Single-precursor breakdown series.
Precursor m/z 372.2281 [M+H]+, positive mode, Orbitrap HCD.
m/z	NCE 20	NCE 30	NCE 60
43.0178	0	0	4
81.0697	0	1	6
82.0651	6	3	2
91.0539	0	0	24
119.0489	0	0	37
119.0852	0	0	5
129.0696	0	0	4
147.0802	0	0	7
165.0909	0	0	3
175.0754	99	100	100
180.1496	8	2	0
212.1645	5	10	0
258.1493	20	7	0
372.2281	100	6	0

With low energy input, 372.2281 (C21H30N3O3+) is the prominent product ion; with high energy input, 175.0754 (C11H11O2+) is.
Write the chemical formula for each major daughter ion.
258.1493 C16H20NO2+; 175.0754 C11H11O2+; 119.0489 C8H7O+; 91.0539 C7H7+
What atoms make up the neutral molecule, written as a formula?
C21H29N3O3
SMILES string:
CCN1CCN(C2CCN(C(=O)c3cccc(C4CCOC4)c3)CC2)C1=O
